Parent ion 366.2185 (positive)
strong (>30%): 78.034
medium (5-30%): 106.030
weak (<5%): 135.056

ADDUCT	[M+H]+
CANDIDATE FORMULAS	C9H26F3N9O3 (+0.4 ppm), C22H27N3O2 (+2.5 ppm), C12H25F2N9O2 (+3.5 ppm), C14H31N5O4S (+4.2 ppm); 34 CHNOPSFCl formulas within 10 ppm
FORMULA	C22H27N3O2
FRAGMENTS	135.056 C7H7N2O+; 106.030 C6H4NO+; 78.034 C5H4N+
GROUPS	amide; benzene ring; pyridine; piperidine
SMILES	CC(C)(C)c1ccc(NC(=O)C2CCN(C(=O)c3ccccn3)CC2)cc1
NAME	N-(4-tert-butylphenyl)-1-(pyridine-2-carbonyl)piperidine-4-carboxamide
INSTRUMENT	Bruker timsTOF Pro 2
COLLISION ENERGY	60 eV
CCS	195.7
